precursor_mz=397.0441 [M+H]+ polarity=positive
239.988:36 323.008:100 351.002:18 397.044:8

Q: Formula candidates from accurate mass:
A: C23H9FN2O2S (-0.1 ppm), C17H17ClN2O3S2 (-0.2 ppm), C23H6F6 (-1.4 ppm), C15H13N2O9P (+2.4 ppm), C13H17Cl2F3O6 (+3.5 ppm); 123 CHNOPSFCl formulas within 5 ppm
Q: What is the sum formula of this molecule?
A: C17H17ClN2O3S2
Q: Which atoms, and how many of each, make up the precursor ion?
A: C17H18ClN2O3S2+
Q: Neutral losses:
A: C2H6O (ethanol) to 351.002
Q: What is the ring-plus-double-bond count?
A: 10
Q: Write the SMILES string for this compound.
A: CCOC(=O)C1CSCCN1C(=O)c1csc(-c2ccccc2Cl)n1
Q: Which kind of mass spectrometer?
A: Orbitrap ID-X
Q: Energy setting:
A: NCE 20%
